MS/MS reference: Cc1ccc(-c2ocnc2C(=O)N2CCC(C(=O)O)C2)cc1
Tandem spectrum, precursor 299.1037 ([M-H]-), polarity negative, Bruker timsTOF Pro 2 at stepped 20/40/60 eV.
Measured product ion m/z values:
strong (>30%): 130.066 [C9H8N-] 158.061 [C10H8NO-] 255.114 [C15H15N2O2-] 299.103 [C16H15N2O4-]
medium (5-30%): 129.058
